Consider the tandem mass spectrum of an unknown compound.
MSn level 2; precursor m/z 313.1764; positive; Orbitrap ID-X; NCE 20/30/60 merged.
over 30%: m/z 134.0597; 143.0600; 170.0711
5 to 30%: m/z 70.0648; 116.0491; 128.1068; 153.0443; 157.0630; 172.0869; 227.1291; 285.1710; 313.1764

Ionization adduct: [M+H]+. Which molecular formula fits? C16H20N6O. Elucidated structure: CC1CN(Cc2cn(-c3ccc4nc[nH]c4c3)nn2)CC(C)O1.
